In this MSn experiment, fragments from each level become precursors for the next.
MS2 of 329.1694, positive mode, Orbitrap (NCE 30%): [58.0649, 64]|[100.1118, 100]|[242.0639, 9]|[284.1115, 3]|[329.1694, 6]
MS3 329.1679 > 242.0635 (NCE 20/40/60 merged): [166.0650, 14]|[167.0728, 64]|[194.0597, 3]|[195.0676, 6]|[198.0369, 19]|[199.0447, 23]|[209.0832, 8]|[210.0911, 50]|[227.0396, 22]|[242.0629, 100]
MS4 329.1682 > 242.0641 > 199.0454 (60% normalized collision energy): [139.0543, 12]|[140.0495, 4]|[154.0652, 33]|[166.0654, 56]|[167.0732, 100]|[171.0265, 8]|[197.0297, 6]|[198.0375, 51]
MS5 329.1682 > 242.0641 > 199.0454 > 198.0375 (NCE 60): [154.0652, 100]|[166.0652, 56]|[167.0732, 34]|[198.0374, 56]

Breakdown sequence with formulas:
C19H25N2OS+ -(C5H13N)-> C14H12NOS+ -(C2H3O)-> C12H9NS+ -(H)-> C12H8NS+
Precursor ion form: [M+H]+. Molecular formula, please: C19H24N2OS. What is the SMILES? COc1ccc2c(c1)N(CC(C)CN(C)C)c1ccccc1S2. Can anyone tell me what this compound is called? Levomepromazine.
